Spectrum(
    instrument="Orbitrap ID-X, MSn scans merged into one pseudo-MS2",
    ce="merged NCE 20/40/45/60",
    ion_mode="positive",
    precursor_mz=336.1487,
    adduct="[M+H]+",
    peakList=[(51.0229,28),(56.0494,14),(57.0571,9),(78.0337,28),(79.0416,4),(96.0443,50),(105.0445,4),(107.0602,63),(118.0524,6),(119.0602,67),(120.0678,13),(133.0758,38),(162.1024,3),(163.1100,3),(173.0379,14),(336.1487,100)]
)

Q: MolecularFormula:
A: C15H21N5O2S
Q: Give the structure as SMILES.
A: Cc1nn(C)c(C)c1S(=O)(=O)N(C)C1CN(c2ccccn2)C1
